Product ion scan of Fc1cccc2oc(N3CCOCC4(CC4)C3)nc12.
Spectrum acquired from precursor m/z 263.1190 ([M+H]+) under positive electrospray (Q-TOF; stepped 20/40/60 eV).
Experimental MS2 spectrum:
mz,intensity
83.0299,19
95.0299,3
98.0406,6
106.0294,5
109.0417,12
111.0246,8
124.0559,5
132.0450,3
135.0482,4
137.0276,3
138.0353,5
151.0391,2
152.0481,31
153.0468,15
165.0466,3
179.0620,100
197.0724,3
219.0934,4
263.1198,96
Ion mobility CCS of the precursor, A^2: 157.8
